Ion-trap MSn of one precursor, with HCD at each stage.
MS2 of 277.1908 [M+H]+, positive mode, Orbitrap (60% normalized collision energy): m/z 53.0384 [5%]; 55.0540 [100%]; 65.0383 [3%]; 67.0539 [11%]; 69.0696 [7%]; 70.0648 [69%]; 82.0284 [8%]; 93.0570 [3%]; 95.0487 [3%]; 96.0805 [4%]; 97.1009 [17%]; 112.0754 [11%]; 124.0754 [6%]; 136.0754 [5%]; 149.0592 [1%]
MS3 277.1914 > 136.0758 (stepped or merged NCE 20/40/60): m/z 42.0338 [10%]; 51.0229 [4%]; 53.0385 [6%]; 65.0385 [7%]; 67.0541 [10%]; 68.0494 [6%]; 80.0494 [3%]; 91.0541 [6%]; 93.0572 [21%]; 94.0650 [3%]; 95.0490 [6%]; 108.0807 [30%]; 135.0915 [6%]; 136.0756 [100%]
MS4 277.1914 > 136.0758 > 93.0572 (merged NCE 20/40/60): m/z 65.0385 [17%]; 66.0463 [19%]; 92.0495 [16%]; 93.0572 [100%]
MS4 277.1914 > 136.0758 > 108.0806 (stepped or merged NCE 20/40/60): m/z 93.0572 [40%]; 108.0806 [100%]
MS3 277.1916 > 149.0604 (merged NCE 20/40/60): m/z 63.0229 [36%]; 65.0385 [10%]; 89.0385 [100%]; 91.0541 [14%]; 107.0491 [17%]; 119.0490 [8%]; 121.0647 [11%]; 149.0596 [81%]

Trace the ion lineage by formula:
C16H25N2O2+ -(C8H15NO)-> C8H10NO+ -(C2H3O)-> C6H7N+
C16H25N2O2+ -(C8H15NO)-> C8H10NO+ -(CO)-> C7H10N+
Question: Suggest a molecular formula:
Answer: C16H24N2O2
Question: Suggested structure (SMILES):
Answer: Cc1cc(C2CCCN2C(=O)C2CCCCCC2)on1
